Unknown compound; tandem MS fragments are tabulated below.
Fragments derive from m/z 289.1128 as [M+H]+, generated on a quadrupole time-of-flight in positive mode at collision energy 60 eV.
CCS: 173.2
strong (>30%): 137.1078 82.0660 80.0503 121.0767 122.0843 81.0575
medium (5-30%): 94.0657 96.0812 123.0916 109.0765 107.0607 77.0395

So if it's [M+H]+, the molecule itself is 289.1128 - 1.0073 = 288.1055 Da.
Even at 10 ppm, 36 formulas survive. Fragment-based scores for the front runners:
C9H11F3N8 -1.2 ppm, 100%
C19H13FN2 -2.6 ppm, 100%
C14H16N4OS +3.6 ppm, 100%
C10H16N4O6 -5.1 ppm, 100%
Explained-intensity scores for C14H16N4OS and C9H11F3N8 are indistinguishable; the molecular formula is C14H16N4OS (+3.6 ppm, RDBE 9).
Taking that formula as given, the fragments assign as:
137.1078 C8H13N2+, loss of C6H4N2OS
122.0843 C7H10N2+, loss of C7H7N2OS
121.0767 C7H9N2+, loss of C7H8N2OS
94.0657 C6H8N+, loss of C8H9N3OS
80.0503 C5H6N+, loss of C9H11N3OS
Observed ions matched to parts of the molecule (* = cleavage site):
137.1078 *C(C)c1c(C)nn(C)c1C
Our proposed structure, Cc1nn(C)c(C)c1C(C)c1nc(-c2ccsc2)no1, matches the formula C14H16N4OS.
